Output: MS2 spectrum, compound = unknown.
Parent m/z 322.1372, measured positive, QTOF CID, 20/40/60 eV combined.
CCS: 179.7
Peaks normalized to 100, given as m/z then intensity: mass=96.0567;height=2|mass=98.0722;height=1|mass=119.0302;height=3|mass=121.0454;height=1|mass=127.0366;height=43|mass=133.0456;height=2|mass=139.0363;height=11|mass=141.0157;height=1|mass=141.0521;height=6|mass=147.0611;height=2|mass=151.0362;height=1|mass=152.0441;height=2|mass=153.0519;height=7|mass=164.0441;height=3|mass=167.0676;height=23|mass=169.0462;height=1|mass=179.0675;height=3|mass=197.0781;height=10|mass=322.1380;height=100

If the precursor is [M+H]+, then M = 322.1372 - 1.0073 = 321.1299 Da.
formula_candidates=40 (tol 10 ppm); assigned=C16H17F2N3O2; error=+3.2 ppm; rdbe=9
Can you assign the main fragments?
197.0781 C11H11F2O+, loss of C5H7N3O
167.0676 C10H9F2+, loss of C6H9N3O2
153.0519 C9H7F2+, loss of C7H11N3O2
141.0521 C8H7F2+, loss of C8H11N3O2
139.0363 C8H5F2+, loss of C8H13N3O2
127.0366 C7H5F2+, loss of C9H13N3O2
Fragment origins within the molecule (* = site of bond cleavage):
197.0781 *C1(c2ccc(F)cc2F)CCOCC1
Result: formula C16H17F2N3O2, SMILES c1(NC(=O)C2(c3ccc(F)cc3F)CCOCC2)cnn(C)c1
